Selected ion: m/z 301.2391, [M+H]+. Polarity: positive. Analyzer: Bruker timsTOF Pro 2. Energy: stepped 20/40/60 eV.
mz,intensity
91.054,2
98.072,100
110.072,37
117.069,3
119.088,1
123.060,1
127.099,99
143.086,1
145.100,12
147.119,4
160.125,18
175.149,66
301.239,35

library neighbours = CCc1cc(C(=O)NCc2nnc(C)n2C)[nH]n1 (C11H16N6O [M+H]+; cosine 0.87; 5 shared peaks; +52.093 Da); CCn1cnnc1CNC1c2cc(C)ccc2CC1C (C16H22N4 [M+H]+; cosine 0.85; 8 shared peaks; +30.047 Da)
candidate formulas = C18H28N4 (+1.4 ppm), C15H29FN4O (-2.4 ppm), C17H33ClN2 (-4.7 ppm), C17H32O4 (+5.9 ppm); 6 CHNOPSFCl formulas within 10 ppm
formula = C18H28N4
precursor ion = C18H29N4+
smiles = Cc1nnc(CNC(C)(C)c2ccc(C(C)(C)C)cc2)n1C
